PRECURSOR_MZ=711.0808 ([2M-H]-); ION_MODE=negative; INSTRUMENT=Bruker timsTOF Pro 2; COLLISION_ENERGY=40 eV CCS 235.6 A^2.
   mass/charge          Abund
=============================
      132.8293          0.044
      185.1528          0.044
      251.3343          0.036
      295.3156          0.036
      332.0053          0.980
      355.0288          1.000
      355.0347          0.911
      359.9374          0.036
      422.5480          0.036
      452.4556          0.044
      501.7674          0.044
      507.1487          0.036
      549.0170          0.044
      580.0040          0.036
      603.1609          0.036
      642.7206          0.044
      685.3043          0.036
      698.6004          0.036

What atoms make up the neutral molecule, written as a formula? C15H11F3N2O3S
